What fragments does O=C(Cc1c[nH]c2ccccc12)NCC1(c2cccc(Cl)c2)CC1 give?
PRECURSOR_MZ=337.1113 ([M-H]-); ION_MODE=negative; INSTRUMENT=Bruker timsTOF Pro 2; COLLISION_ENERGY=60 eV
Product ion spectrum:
BEGIN PEAKS
116.051 15 = C8H6N-
128.050 100 = C9H6N-
130.066 80 = C9H8N-
143.061 2 = C9H7N2-
146.063 2 = C9H8NO-
END PEAKS
Ion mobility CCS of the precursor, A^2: 177.7
